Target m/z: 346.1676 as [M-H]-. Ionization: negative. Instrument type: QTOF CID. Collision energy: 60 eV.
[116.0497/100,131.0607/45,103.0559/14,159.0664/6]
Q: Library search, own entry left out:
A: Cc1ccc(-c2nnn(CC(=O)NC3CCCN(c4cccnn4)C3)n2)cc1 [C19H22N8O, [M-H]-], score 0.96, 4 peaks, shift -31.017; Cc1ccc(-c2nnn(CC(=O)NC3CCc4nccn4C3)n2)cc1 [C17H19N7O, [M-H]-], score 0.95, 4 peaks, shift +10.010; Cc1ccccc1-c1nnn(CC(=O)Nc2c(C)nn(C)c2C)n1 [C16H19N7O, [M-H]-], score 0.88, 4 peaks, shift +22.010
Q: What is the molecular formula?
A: C20H21N5O
Q: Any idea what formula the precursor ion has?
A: C20H20N5O-
Q: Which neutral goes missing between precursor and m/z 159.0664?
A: C12H13NO
Q: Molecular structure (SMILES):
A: Cc1ccc(-c2nnn(CC(=O)NCC3(c4ccccc4)CC3)n2)cc1
